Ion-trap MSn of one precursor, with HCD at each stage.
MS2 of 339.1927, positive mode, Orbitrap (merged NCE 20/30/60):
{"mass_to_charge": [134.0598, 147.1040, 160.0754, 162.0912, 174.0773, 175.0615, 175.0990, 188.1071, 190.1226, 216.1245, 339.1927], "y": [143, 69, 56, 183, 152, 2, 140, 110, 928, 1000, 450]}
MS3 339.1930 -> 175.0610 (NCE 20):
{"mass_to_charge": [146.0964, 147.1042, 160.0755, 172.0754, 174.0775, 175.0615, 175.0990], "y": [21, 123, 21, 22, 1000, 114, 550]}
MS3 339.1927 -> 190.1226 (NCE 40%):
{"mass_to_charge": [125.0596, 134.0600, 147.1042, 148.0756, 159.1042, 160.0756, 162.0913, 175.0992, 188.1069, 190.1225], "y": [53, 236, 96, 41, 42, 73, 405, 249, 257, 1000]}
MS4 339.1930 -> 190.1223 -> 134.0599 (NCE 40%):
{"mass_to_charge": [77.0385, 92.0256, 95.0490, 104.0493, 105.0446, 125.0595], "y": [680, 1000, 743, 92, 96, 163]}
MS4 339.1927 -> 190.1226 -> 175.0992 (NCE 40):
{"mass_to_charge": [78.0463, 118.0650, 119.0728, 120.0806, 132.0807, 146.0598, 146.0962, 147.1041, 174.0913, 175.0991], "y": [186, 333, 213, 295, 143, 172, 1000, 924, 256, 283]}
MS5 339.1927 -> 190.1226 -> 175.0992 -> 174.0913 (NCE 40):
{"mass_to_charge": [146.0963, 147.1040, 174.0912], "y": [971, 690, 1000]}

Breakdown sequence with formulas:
C18H23N6O+ -(C6H7N5)-> C12H16NO+ -(C4H8)-> C8H8NO+
C18H23N6O+ -(C6H7N5)-> C12H16NO+ -(CH3)-> C11H13NO+ -(H)-> C11H12NO+
Question: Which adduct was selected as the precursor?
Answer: [M+H]+
Question: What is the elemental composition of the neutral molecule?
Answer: C18H22N6O
Question: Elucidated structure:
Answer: COc1cccc(N2CCCC(Nc3ncnc4c3cnn4C)C2)c1
Question: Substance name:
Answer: 1-(3-methoxyphenyl)-N-{1-methyl-1H-pyrazolo[3,4-d]pyrimidin-4-yl}piperidin-3-amine
